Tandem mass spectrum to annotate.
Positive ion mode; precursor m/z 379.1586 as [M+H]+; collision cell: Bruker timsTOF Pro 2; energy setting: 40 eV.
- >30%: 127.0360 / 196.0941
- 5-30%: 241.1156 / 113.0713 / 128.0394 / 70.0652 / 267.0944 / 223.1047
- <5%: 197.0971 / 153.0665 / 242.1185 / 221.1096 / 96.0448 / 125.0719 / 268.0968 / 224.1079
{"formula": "C18H20F2N4O3", "smiles": "Cc1cc(CNC(=O)NC2CCCN(Cc3ccc(F)cc3F)C2=O)no1"}
